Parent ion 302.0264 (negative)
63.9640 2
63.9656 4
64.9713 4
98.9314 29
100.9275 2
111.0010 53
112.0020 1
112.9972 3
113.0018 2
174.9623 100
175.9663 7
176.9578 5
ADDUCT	[M-H]-
FORMULA	C12H14ClNO4S
FRAGMENTS	174.9623 C6H4ClO2S-, 111.0010 C6H4Cl-, 64.9713 HO2S-
SMILES	O=C(O)C1CCCCN1S(=O)(=O)c1ccccc1Cl
INSTRUMENT	Bruker timsTOF Pro 2
COLLISION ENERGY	40 eV
CCS	163.0
